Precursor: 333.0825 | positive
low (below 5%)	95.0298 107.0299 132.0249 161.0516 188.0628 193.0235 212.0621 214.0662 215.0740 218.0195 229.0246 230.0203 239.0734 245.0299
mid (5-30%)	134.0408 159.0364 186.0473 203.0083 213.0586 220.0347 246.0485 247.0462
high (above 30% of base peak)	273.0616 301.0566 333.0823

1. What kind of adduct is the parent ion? [M+H]+
2. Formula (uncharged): C15H13FN4O2S
3. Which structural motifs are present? ester; methoxy; thioether; benzene ring; pyrazole; pyrimidine; aryl fluoride
4. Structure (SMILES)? COC(=O)C(C)Sc1ncnc2c1cnn2-c1ccc(F)cc1
5. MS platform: Bruker timsTOF Pro 2
6. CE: stepped 20/40/60 eV
